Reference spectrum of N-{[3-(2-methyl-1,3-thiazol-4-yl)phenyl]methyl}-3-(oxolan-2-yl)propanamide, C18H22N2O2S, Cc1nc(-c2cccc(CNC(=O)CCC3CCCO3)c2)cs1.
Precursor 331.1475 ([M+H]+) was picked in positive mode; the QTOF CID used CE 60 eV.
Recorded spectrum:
[68.980,4];
[77.039,3];
[79.055,3];
[81.071,5];
[85.029,7];
[103.055,21];
[115.054,6];
[121.011,3];
[147.027,100];
[173.030,4];
[187.045,3];
[188.053,30]
